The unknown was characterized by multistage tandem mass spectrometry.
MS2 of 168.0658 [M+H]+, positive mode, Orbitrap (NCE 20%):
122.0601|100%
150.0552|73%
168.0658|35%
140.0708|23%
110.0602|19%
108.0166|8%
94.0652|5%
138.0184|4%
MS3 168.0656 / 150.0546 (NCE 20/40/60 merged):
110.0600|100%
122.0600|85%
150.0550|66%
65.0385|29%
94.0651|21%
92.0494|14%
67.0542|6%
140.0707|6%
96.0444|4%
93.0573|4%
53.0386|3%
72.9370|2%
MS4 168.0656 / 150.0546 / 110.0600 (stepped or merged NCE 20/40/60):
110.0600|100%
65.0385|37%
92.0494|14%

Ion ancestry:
C8H10NO3+, minus H2O gives C8H8NO2+, minus C2O gives C6H8NO+
Formula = C8H9NO3
Smiles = c1ccc(C)c(=O)n1CC(=O)O
